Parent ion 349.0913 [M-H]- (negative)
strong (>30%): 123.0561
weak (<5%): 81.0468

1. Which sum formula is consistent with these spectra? C16H13F3N4O2
2. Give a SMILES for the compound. Cc1ncn(Cc2nc(-c3cccc(C(F)(F)F)c3)no2)c(=O)c1C
3. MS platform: Bruker timsTOF Pro 2
4. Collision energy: 60 eV
5. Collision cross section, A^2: 180.7
